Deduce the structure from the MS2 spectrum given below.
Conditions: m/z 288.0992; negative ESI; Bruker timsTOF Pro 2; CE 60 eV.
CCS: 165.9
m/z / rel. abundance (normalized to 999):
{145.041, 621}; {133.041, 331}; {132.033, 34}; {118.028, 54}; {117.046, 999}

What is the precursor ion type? [M-H]-. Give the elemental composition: C14H15N3O4. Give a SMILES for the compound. O=C(O)CN(C(=O)Cn1c(=O)[nH]c2ccccc21)C1CC1. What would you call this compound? 2-[N-cyclopropyl-2-(2-oxo-2,3-dihydro-1H-1,3-benzodiazol-1-yl)acetamido]acetic acid.
